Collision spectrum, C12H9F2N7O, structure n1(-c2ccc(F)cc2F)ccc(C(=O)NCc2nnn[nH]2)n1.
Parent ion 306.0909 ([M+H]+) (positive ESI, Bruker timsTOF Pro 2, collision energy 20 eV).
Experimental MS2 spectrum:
1) (206.053,12)
2) (207.037,100)
3) (236.064,5)
4) (249.059,3)
5) (306.091,10)
Collision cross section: 168.8
